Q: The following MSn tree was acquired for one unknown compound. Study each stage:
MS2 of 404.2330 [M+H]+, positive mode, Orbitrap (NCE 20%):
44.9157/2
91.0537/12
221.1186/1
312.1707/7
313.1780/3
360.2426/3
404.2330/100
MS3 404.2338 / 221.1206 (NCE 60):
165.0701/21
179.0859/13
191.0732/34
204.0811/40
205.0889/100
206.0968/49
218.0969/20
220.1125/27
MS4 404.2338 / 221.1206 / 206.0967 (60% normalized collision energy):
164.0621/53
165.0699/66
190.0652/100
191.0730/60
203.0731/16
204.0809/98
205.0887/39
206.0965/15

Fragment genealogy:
C25H30N3O2+, minus C9H15N2O2 gives C16H15N+, minus CH3 gives C15H12N+
Candidate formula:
C25H29N3O2
Putative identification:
metergoline
Enter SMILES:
CN1CC(CNC(=O)OCc2ccccc2)CC2c3cccc4c3c(cn4C)CC21
